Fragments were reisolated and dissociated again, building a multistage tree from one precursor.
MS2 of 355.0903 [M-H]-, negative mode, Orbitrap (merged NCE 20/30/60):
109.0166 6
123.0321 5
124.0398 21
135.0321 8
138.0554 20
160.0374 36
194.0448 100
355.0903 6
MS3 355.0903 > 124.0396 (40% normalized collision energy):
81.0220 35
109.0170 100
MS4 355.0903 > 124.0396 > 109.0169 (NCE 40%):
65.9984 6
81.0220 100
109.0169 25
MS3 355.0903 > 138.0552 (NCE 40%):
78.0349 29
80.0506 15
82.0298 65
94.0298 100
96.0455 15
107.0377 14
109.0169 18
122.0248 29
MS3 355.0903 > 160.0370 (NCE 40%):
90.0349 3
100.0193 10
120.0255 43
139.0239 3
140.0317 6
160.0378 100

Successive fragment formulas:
C16H14F3N2O4- -(C10H8F3NO2)-> C6H6NO2- -(CH3)-> C5H3NO2-
C16H14F3N2O4- -(C9H6F3NO2)-> C7H8NO2-
C16H14F3N2O4- -(C9H9NO4)-> C7H5F3N-
Suggest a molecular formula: C16H15F3N2O4
2D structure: COc1cn(CC(=O)Nc2cccc(C(F)(F)F)c2)c(CO)cc1=O
